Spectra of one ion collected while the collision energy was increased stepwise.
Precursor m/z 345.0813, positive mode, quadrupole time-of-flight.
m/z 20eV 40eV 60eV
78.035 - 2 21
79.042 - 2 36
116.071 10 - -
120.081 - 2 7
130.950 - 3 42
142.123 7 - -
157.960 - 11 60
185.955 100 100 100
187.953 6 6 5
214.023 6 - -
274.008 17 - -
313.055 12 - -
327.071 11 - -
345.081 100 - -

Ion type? [M+H]+
Provide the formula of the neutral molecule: C14H21BrN2O3
Structure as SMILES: COCC1CN(C(=O)c2cc(Br)cn2C)CC(C)(C)O1
What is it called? 4-(4-bromo-1-methyl-1H-pyrrole-2-carbonyl)-6-(methoxymethyl)-2,2-dimethylmorpholine
